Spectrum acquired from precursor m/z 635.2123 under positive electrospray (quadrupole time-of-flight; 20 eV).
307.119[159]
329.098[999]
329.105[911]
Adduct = [2M+Na]+
Formula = C17H14N4O2
